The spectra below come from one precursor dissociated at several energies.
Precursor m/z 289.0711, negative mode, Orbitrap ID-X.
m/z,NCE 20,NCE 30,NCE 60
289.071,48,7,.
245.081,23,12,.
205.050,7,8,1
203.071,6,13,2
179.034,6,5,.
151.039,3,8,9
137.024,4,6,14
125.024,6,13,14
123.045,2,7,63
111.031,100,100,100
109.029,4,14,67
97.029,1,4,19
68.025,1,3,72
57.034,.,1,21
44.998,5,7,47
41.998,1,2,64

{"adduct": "[M-H]-", "fragments": "245.081 C14H13O4-, 203.071 C12H11O3-, 137.024 C7H5O3-, 125.024 C6H5O3-, 123.045 C7H7O2-, 109.029 C6H5O2-, 97.029 C5H5O2-, 57.034 C3H5O-", "formula": "C15H14O6", "name": "(+)-catechin", "smiles": "Oc1cc(O)c2c(c1)OC(c1ccc(O)c(O)c1)C(O)C2", "reported_from": "Camellia sinensis, Vitis vinifera, among others"}
